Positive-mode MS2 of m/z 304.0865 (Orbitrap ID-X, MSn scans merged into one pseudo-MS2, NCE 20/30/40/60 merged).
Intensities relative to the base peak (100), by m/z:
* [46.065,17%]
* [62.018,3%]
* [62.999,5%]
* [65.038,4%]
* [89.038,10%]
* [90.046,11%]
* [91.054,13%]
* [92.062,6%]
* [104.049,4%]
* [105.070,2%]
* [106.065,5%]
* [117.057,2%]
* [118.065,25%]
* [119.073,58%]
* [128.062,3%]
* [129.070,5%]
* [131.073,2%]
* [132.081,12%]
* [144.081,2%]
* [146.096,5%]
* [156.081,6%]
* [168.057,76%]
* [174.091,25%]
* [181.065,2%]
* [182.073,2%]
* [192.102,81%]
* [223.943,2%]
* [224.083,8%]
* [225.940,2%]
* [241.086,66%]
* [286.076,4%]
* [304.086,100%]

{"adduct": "[M+H]+", "formula": "C14H19Cl2NO2", "smiles": "O=C(O)CCCc1ccc(N(CCCl)CCCl)cc1", "name": "chlorambucil"}
